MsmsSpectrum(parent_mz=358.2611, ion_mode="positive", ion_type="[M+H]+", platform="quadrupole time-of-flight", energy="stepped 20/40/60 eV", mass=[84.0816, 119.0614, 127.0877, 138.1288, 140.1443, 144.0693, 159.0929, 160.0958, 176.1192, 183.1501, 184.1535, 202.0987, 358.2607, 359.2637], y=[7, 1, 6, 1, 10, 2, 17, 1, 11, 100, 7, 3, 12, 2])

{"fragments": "183.1501 C10H19N2O+, 176.1192 C10H14N3+, 159.0929 C10H11N2+, 140.1443 C9H18N+, 127.0877 C6H11N2O+, 84.0816 C5H10N+", "diagnostic_ions": "84.0816 = tetrahydropyridinium (piperidine type)", "formula": "C20H31N5O", "rdbe": "8", "smiles": "C(=O)(NCCc1nn(C)c2ccccc12)NC1CCN(CC(C)C)CC1"}
